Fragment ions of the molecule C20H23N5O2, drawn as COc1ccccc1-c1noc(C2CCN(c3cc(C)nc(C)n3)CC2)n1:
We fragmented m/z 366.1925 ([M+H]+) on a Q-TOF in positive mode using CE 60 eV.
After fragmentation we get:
108.0685   100 [C6H8N2+], 136.0874   63 [C7H10N3+], 137.0947   34, 148.0874   58 [C8H10N3+], 149.0978   26, 162.1030   49 [C9H12N3+], 176.1187   21 [C10H14N3+], 190.1344   76 [C11H16N3+]
CCS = 177.8
